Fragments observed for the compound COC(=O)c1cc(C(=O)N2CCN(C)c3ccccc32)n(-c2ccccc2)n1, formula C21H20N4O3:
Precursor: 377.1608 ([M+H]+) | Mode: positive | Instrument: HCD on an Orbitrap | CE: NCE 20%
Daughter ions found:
363.144 100 C20H19N4O3+
148.099 30 C9H12N2+
229.061 20 C12H9N2O3+
377.160 15 C21H21N4O3+
147.091 5 C9H11N2+
345.135 3 C20H17N4O2+
317.140 2 C19H17N4O+
